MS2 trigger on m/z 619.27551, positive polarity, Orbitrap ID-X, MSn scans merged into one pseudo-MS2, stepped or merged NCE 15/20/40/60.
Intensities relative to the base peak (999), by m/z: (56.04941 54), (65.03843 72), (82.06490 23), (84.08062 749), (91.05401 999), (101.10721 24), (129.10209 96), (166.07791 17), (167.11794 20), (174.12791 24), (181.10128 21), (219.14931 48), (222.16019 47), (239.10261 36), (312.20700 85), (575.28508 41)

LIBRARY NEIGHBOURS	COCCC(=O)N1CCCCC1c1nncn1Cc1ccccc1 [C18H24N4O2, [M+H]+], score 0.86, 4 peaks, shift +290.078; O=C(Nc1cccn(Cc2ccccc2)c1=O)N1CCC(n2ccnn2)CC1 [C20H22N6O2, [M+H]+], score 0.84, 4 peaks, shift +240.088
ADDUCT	[M+H]+
CANDIDATE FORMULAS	C25H41F2N8O4PS (+0.8 ppm), C33H38N4O8 (-1.2 ppm), C22H48ClN8O4PS2 (+2.6 ppm); 330 CHNOPSFCl formulas within 5 ppm
FORMULA	C33H38N4O8
FRAGMENTS	575.28508 C32H39N4O6+, 312.20700 C19H26N3O+, 222.16019 C12H20N3O+, 219.14931 C13H19N2O+, 129.10209 C6H13N2O+, 91.05401 C7H7+, 84.08062 C5H10N+, 56.04941 C3H6N+
NEUTRAL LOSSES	CO2 (carbon dioxide) to 575.28508
DIAGNOSTIC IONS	91.05401 = benzyl/tropylium
RDBE	17
SMILES	C(=O)(Nc1ccccc1)C(CCCCNC(=O)CCC(NC(=O)OCc1ccccc1)C(=O)O)NC(=O)OCc1ccccc1
